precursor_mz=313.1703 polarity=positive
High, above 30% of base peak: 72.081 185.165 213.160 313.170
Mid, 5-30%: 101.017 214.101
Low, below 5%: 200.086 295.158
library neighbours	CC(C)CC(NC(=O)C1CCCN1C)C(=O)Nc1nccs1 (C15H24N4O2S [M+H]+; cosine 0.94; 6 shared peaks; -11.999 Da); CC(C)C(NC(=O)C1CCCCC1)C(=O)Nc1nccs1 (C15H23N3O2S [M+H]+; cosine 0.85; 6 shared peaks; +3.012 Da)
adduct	[M+H]+
formula	C14H24N4O2S
fragments	213.160 C11H21N2O2+; 185.165 C10H21N2O+; 72.081 C4H10N+
smiles	CC(C)CC(NC(=O)C(C)N(C)C)C(=O)Nc1nccs1
name	2-[(2S)-2-(dimethylamino)propanamido]-4-methyl-N-(1,3-thiazol-2-yl)pentanamide
instrument	Bruker timsTOF Pro 2
collision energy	20 eV
